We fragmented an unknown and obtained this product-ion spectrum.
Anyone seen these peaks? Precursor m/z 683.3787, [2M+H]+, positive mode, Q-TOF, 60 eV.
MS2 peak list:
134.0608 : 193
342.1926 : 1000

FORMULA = C18H23N5O2
SMILES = CCc1cnccc1C(=O)N1CCC(c2cc(O)nc(N(C)C)n2)C1
